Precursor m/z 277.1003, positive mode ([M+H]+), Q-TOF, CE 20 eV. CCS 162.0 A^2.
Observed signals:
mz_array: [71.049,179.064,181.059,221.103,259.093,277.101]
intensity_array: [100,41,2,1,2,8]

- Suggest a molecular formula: C14H16N2O2S
- In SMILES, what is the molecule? N#Cc1c(NC(=O)C2CCCO2)sc2c1CCCC2
